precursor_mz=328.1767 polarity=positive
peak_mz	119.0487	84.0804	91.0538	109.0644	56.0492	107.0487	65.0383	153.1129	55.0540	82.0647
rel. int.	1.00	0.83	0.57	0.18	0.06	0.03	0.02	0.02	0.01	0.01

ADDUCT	[M+H]+
CANDIDATE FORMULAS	C17H21N5O2 (-0.3 ppm), C14H25ClF3N3 (+1.6 ppm), C14H30FNO2S2 (-2.4 ppm), C12H24F3N5S (-3.1 ppm), C11H27Cl2N7 (-3.3 ppm); 14 CHNOPSFCl formulas within 5 ppm
FORMULA	C17H21N5O2
DIAGNOSTIC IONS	84.0804 = tetrahydropyridinium (piperidine type)
GROUPS	amide; benzene ring; piperidine
SMILES	Cc1ccccc1C(=O)NCC(=O)N1CCCC(n2cncn2)C1
INSTRUMENT	Orbitrap ID-X
COLLISION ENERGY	NCE 60%
